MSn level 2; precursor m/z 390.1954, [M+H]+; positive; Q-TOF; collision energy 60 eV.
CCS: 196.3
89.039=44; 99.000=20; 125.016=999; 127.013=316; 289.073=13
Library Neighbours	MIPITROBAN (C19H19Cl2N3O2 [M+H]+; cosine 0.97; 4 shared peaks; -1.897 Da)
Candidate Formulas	C21H28ClN3O2 (+2.9 ppm), C16H33F2NO3S2 (+2.9 ppm), C10H28ClN9O5 (-5.3 ppm), C11H32ClN9S2 (-7.5 ppm), C16H31N5O2S2 (-9.7 ppm); 78 CHNOPSFCl formulas within 10 ppm
Formula	C21H28ClN3O2
Precursor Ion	C21H29ClN3O2+
Fragments	125.016 C7H6Cl+, 89.039 C7H5+
Groups	amide, tertiary amine, benzene ring, pyridine, aryl chloride
Smiles	CC(C)N(CCNC(=O)c1ccc(=O)n(Cc2ccccc2Cl)c1)C(C)C
Name	N-{2-[bis(propan-2-yl)amino]ethyl}-1-[(2-chlorophenyl)methyl]-6-oxo-1,6-dihydropyridine-3-carboxamide
